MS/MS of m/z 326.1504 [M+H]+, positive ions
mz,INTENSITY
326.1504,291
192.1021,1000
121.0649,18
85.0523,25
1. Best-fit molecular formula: C18H19N3O3
2. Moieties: amide, benzene ring, furan, pyrazole
3. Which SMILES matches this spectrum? c1ccc(-c2cnn(CCNC(=O)COc3ccccc3C)c2)o1
4. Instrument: Orbitrap ID-X
5. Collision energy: NCE 20
